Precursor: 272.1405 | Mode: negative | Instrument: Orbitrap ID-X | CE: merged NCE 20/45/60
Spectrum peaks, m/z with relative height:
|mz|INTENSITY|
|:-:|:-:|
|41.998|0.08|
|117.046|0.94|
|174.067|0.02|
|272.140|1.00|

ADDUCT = [M-H]-
CANDIDATE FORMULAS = C15H19N3O2 (+0.2 ppm), C7H21ClFN7O (-0.9 ppm), C12H23ClF3N (+2.4 ppm), C10H22F3N3S (-3.2 ppm), C12H20FN3O3 (-4.0 ppm); 8 CHNOPSFCl formulas within 5 ppm
FORMULA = C15H19N3O2
FRAGMENTS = 117.046 C7H5N2-, 41.998 CNO-
SMILES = O=C(NCC(O)C1CCCC1)c1cc2cccnc2[nH]1
